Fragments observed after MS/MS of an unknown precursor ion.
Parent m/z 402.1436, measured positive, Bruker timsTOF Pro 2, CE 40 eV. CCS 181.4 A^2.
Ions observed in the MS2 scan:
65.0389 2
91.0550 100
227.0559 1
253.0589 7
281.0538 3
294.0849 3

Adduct [M+H]+ -> M = 402.1436 - 1.0073 = 401.1363 Da
Within 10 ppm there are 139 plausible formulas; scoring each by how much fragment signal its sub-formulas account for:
C18H19F4N3O3 +0.2 ppm, 100%
C17H20N7O3P -0.5 ppm, 100%
C16H16FN9O3 +0.8 ppm, 100%
C21H18F3N3O2 +3.0 ppm, 100%
Fragment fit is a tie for C21H18F3N3O2 and C18H19F4N3O3. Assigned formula C21H18F3N3O2 (+3.0 ppm, RDBE 13).
Fragment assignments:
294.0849 C14H11F3N3O+, loss of C7H8O
253.0589 C12H8F3N2O+, loss of C9H11NO
Matched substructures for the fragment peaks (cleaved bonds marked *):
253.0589 *c1nn(-c2ccccc2C(F)(F)F)c(C)cc1=O
Spectrum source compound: Cc1cc(=O)c(C(=O)N(C)Cc2ccccc2)nn1-c1ccccc1C(F)(F)F, C21H18F3N3O2.
